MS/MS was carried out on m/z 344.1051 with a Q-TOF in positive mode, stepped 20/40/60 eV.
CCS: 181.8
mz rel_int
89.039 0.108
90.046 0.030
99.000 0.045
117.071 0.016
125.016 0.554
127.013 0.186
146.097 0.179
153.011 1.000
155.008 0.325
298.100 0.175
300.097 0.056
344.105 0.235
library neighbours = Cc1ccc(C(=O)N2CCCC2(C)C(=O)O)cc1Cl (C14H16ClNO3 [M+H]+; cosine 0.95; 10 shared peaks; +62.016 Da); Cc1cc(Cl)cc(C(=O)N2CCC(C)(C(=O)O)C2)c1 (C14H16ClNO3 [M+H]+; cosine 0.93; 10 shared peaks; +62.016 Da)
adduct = [M+H]+
formula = C19H18ClNO3
neutral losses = CH2O2 (formic acid (or H2O + CO)) to 298.100
diagnostic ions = 125.016 = chlorobenzyl
smiles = Cc1ccc(C(=O)N2CCC(C(=O)O)(c3ccccc3)C2)cc1Cl
name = 1-(3-chloro-4-methylbenzoyl)-3-phenylpyrrolidine-3-carboxylic acid
